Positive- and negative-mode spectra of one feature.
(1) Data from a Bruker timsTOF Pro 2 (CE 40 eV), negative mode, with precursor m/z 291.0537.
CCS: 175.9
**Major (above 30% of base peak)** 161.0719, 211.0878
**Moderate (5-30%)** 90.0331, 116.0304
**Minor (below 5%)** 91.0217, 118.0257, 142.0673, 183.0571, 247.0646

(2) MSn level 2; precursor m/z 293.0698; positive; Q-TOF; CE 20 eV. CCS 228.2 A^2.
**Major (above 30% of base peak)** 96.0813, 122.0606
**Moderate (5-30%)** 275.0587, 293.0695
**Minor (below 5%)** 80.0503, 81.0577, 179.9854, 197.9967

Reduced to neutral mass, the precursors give 292.0610 from 291.0537 as [M-H]-; 292.0625 from 293.0698 as [M+H]+.
Proposed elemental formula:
C14H13ClN2O3
Assign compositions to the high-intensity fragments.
from the [M-H]- precursor, 211.0878 C13H11N2O-, 90.0331 C6H4N-
SMILES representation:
Cc1ccc(C(=O)Nc2ccc(Cl)c(C(=O)O)c2)n1C
